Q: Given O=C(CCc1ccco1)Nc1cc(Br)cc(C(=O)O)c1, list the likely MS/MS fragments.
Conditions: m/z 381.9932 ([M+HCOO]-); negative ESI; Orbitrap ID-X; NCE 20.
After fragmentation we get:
78.9182	50
291.9968	14
335.9865	100
